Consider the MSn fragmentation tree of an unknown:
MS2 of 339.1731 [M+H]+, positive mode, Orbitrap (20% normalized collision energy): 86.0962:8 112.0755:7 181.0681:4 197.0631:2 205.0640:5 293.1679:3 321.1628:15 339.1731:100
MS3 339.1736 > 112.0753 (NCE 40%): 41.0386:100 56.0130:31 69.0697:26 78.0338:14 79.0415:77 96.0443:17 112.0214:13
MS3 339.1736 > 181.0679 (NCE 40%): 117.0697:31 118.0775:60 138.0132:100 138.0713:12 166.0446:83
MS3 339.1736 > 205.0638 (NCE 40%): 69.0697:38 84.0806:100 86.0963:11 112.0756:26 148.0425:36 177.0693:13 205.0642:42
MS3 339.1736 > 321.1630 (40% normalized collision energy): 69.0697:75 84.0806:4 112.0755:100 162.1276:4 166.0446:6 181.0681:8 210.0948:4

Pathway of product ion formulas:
C17H27N2O3S+ -(C11H17NO2S)-> C6H10NO+
C17H27N2O3S+ -(C7H14N2O2)-> C10H13OS+
C17H27N2O3S+ -(C10H14)-> C7H13N2O3S+
C17H27N2O3S+ -(H2O)-> C17H25N2O2S+
formula	C17H26N2O3S
smiles	CC(C)(C)c1ccc(S(=O)(=O)NCC(=O)N2CCCCC2)cc1
